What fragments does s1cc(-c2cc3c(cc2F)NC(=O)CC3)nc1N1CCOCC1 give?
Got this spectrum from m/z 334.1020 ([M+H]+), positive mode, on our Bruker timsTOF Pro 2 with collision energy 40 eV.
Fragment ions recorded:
**abundant [above 30% of base peak]** 290.0768 [C14H13FN3OS+], 334.1025 [C16H17FN3O2S+]
**less abundant [5-30%]** 189.0592, 222.0392, 263.0622, 276.0612 [C13H11FN3OS+], 288.0611 [C14H11FN3OS+]
**low abundance [below 5%]** 289.0682
Ion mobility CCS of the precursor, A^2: 179.0
